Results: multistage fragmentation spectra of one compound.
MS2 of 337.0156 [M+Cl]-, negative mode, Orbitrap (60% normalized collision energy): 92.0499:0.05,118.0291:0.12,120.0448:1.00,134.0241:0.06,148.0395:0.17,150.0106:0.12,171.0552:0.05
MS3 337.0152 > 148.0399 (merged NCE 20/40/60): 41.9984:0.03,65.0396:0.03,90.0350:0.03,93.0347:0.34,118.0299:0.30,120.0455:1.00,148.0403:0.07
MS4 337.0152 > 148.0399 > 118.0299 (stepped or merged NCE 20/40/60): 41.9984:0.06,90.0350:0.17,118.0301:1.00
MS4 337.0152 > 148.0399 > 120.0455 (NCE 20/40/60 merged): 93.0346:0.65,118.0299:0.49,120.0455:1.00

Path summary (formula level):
C15H11Cl2N2O3- -(C7H5Cl2NO)-> C8H6NO2- -(CH2O)-> C7H4NO-
C15H11Cl2N2O3- -(C7H5Cl2NO)-> C8H6NO2- -(CO)-> C7H6NO-
Write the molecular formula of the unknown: C15H11ClN2O3. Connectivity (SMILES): O=C(Cn1c(=O)oc2ccccc21)Nc1ccc(Cl)cc1.
